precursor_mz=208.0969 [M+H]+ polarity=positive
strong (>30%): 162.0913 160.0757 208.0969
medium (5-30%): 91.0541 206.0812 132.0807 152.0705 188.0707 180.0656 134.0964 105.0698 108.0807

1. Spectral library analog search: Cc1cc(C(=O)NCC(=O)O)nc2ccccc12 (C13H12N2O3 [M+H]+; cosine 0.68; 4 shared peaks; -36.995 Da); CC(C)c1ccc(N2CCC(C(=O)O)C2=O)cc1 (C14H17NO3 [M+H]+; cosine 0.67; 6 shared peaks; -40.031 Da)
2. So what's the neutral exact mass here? 207.0895
3. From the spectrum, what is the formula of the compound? C11H13NO3
4. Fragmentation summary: 180.0656 C9H10NO3+, 162.0913 C10H12NO+, 160.0757 C10H10NO+, 152.0705 C8H10NO2+, 132.0807 C9H10N+
5. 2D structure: Cn1cc(C(=O)O)c2c(c1=O)CCCC2
6. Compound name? 2-methyl-1-oxo-1,2,5,6,7,8-hexahydroisoquinoline-4-carboxylic acid
7. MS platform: Orbitrap ID-X
8. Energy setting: NCE 60%
